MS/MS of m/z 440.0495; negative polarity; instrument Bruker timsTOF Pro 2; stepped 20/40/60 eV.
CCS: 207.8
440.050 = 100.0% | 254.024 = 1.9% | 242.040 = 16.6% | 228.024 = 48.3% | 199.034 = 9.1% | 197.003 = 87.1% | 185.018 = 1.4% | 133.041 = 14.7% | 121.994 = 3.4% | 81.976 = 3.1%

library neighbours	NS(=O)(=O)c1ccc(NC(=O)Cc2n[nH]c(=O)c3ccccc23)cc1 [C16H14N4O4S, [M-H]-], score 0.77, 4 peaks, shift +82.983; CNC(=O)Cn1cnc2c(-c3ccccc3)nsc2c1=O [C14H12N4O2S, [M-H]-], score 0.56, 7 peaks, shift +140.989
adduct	[M-H]-
neutral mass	441.0565
formula	C19H15N5O4S2
smiles	c1(NC(=O)Cn2cnc3c(-c4ccccc4)nsc3c2=O)cccc(S(N)(=O)=O)c1
name	2-{7-oxo-3-phenyl-6H,7H-[1,2]thiazolo[4,5-d]pyrimidin-6-yl}-N-(3-sulfamoylphenyl)acetamide
